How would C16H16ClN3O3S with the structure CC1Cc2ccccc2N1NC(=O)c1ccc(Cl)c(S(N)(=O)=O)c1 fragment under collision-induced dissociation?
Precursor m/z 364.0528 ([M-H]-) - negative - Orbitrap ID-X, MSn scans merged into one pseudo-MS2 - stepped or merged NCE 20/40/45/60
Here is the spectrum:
364.0510 100 C16H15ClN3O3S-
188.9653 29
77.9652 12 NO2S-
105.0218 12
41.9982 10 CNO-
132.0326 9
214.9683 8 C7H4ClN2O2S-
126.0114 6 C6H5ClN-
78.9730 6 HNO2S-
189.9731 5 C6H5ClNO2S-
79.9807 4 H2NO2S-
178.9918 3 C7H3N2O2S-
151.0066 3 C7H4ClN2-
131.0248 3 C7H3N2O-
232.9784 2 C7H6ClN2O3S-
115.0301 2 C7H3N2-
